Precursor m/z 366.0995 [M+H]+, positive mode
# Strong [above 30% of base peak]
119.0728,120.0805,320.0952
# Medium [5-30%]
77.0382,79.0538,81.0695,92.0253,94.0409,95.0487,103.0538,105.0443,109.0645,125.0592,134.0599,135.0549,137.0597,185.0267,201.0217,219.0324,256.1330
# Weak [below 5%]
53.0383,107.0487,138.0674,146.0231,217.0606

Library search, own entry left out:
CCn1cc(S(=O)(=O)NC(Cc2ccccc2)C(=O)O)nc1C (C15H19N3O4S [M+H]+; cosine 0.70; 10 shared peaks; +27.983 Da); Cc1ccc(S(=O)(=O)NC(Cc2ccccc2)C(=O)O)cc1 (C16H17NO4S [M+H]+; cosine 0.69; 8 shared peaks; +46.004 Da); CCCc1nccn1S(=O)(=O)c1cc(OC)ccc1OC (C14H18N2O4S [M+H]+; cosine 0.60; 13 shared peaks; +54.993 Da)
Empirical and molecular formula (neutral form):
C17H19NO6S
Rings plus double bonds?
9
Suggested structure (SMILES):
COc1ccc(OC)c(S(=O)(=O)NC(Cc2ccccc2)C(=O)O)c1
Instrument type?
Orbitrap ID-X
CE:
NCE 15/20/60 merged
